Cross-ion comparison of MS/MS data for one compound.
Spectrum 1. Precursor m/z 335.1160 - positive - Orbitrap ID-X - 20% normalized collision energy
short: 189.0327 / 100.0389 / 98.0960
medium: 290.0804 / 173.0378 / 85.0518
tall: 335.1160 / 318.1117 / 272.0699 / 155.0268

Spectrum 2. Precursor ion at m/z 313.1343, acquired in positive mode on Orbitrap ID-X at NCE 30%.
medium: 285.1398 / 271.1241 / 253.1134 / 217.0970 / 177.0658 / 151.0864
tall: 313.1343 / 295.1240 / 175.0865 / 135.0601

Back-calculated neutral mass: 312.1268 from 335.1160 as [M+Na]+, 312.1270 from 313.1343 as [M+H]+.
Formula: C18H17FN2O2
Formula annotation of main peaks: from the [M+H]+ precursor, 295.1240 C18H16FN2O+, 285.1398 C17H18FN2O+, 271.1241 C16H16FN2O+, 175.0865 C10H11N2O+, 135.0601 C9H8F+
Which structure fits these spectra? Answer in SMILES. c1ccc(NC(C)=O)cc1NC(=O)C1(c2ccc(F)cc2)CC1
